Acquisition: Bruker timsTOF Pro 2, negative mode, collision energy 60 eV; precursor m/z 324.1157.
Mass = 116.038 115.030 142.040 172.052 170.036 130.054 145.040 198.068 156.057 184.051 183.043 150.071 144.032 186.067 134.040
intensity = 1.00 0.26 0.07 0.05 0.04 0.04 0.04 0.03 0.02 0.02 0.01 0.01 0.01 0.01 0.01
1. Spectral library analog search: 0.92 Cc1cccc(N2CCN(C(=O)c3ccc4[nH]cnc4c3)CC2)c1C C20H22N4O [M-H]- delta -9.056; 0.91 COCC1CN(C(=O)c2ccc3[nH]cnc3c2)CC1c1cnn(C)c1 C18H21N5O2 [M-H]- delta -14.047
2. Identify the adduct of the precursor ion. [M-H]-
3. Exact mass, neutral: 325.1227
4. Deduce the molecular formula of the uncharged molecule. C18H16FN3O2
5. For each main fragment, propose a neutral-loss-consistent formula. 172.052 C9H6N3O-; 170.036 C9H4N3O-; 142.040 C8H4N3-; 116.038 C7H4N2-; 115.030 C7H3N2-
6. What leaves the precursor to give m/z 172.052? C9H9FO
7. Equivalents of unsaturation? 12
8. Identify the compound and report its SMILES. c12cc(C(=O)N3CCOC(c4ccc(F)cc4)C3)ccc1[nH]cn2
